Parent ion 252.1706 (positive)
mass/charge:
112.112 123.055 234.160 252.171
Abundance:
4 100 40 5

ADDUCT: [M+H]+
CANDIDATE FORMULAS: C13H21N3O2 (-0.2 ppm), C8H22ClN7 (+3.2 ppm), C10H22FN3O3 (-4.8 ppm)
FORMULA: C13H21N3O2
FRAGMENTS: 234.160 C13H20N3O+, 123.055 C6H7N2O+, 112.112 C7H14N+
SMILES: Cc1c(C(=O)N2CCCC(C)(O)CC2)cnn1C
INSTRUMENT: Orbitrap ID-X
COLLISION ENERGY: 20% (normalized)
